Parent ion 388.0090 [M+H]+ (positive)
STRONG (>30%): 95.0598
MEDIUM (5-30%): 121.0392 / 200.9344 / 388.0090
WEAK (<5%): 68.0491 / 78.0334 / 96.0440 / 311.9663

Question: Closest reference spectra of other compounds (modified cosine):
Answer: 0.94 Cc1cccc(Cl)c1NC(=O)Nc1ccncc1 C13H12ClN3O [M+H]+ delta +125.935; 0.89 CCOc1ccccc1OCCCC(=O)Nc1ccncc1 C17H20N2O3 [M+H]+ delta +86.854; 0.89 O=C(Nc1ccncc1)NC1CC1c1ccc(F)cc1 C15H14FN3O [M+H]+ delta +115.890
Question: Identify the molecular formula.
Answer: C17H11BrFN3O2
Question: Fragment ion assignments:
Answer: 200.9344 C7H3BrFO+, 121.0392 C6H5N2O+, 95.0598 C5H7N2+, 68.0491 C4H6N+
Question: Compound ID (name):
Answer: ERK5-IN-2
Question: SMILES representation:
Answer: O=C(Nc1cccnc1)c1cc(C(=O)c2c(F)cccc2Br)c[nH]1
Question: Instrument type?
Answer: Orbitrap ID-X
Question: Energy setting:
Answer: NCE 20/30/60 merged
